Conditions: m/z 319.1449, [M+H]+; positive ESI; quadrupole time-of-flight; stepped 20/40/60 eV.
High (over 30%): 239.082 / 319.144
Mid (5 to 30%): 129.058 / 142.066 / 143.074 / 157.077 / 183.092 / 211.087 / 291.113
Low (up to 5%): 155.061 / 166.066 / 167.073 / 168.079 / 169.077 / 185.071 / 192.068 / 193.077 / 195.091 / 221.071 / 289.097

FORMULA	C20H18N2O2
SMILES	O=C1C2C3C=CC(CC3)C2C(=O)N1Cc1ccc2ncccc2c1
